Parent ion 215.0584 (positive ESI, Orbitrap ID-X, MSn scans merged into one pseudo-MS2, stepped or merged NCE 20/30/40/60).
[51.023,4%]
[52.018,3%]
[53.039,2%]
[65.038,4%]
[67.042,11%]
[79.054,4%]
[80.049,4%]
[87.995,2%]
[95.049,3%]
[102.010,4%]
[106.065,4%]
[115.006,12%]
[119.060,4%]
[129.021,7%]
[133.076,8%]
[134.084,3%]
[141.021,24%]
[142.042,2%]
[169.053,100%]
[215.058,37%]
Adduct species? [M+H]+
Candidate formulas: C6H14O6S (+0.1 ppm), C9H11ClN2O2 (+1.0 ppm), C8H11N2O3P (+1.8 ppm), C5H12FN2O4P (-3.5 ppm), C7H7FN4O3 (+4.2 ppm); 6 CHNOPSFCl formulas within 5 ppm
So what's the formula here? C9H11ClN2O2
Can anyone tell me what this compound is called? 2-(4-chloro-3-cyclopropyl-1H-pyrazol-1-yl)propanoic acid
Which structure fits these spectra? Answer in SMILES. CC(C(=O)O)n1cc(Cl)c(C2CC2)n1
